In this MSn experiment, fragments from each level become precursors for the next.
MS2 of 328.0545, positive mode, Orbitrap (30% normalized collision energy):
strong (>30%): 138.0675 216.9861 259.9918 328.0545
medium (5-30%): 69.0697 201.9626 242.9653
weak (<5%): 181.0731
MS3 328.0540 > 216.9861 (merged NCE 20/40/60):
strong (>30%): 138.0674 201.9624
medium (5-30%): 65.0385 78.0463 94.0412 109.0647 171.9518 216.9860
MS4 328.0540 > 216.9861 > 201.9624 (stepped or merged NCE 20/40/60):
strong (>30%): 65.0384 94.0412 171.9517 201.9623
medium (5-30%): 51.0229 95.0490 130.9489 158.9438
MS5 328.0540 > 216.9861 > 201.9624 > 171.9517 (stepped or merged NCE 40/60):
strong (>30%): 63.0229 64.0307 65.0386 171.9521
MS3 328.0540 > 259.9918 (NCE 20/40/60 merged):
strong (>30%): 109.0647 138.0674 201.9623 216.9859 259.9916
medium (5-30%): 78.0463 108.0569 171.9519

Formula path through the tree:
C14H19BrNO3+ -(C6H9NO)-> C8H10BrO2+ -(CH3)-> C7H7BrO2+ -(CH2O)-> C6H5BrO+
C14H19BrNO3+ -(C5H8)-> C9H11BrNO3+
ADDUCT: [M+H]+
FORMULA: C14H18BrNO3
SMILES: COc1cc(C(=O)NC2CCCC2)cc(OC)c1Br
